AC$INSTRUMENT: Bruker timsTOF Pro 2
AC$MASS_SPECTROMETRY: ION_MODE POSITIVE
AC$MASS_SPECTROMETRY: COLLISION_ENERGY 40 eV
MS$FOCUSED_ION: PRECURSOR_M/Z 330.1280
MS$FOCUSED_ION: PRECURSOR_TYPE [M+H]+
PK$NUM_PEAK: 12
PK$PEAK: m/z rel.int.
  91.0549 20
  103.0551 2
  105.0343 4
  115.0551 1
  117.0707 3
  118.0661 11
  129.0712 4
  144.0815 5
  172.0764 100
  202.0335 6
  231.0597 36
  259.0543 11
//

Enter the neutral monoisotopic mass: 329.1198. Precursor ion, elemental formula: C17H20N3O2S+. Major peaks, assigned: 259.0543 C13H11N2O2S+; 231.0597 C12H11N2OS+; 202.0335 C11H8NOS+. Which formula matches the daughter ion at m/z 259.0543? C13H11N2O2S+. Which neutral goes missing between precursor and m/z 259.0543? C4H9N. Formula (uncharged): C17H19N3O2S. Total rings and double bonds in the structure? 10. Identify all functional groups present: amide; thioether; benzene ring; pyrimidine. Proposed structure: Cc1c(-c2ccccc2)[nH]c(SCC(=O)NCC2CC2)nc1=O.
